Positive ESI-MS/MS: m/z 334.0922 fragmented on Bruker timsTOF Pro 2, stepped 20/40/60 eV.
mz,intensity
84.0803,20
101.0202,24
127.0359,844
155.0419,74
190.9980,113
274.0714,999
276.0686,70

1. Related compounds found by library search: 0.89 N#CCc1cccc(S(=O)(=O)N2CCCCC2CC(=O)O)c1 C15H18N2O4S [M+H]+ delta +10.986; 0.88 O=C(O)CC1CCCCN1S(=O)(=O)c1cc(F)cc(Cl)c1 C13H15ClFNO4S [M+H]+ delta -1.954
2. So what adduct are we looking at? [M+H]+
3. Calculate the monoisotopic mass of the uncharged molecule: 333.0846
4. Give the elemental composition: C14H17F2NO4S
5. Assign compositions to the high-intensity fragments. 276.0686 C14H14NO3S+, 274.0714 C12H14F2NO2S+, 190.9980 C7H5F2O2S+, 127.0359 C7H5F2+
6. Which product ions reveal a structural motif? 84.0803 = tetrahydropyridinium (piperidine type)
7. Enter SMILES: O=C(O)CC1CCCCN1S(=O)(=O)c1cccc(C(F)F)c1
